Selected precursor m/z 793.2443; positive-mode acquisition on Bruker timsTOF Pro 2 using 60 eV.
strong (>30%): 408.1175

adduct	[2M+Na]+
formula	C19H19N3O6
precursor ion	C38H38N6NaO12+
